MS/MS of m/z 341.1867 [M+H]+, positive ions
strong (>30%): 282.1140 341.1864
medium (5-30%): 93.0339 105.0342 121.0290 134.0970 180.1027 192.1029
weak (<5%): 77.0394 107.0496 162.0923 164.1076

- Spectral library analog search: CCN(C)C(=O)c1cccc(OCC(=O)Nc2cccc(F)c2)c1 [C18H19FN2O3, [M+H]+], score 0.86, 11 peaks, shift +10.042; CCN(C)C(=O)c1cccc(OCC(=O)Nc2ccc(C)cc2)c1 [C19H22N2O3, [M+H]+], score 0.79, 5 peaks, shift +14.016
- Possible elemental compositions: C20H24N2O3 (+2.1 ppm), C15H25ClN6O (+4.7 ppm), C18H21FN6 (-5.1 ppm), C13H29FN4OS2 (+8.1 ppm); 41 CHNOPSFCl formulas within 10 ppm
- What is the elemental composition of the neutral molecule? C20H24N2O3
- PRECURSOR_FORMULA: C20H25N2O3+
- Can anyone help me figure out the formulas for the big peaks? 282.1140 C17H16NO3+, 192.1029 C11H14NO2+, 180.1027 C10H14NO2+, 134.0970 C9H12N+, 121.0290 C7H5O2+, 105.0342 C7H5O+, 93.0339 C6H5O+, 77.0394 C6H5+
- Structural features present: amide, benzene ring
- Give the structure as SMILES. CCN(C)C(=O)c1cccc(OCC(=O)Nc2cc(C)cc(C)c2)c1
- Name: 3-{[(3,5-dimethylphenyl)carbamoyl]methoxy}-N-ethyl-N-methylbenzamide
- MS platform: Bruker timsTOF Pro 2
- Which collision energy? 20/40/60 eV combined
- CCS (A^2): 183.6
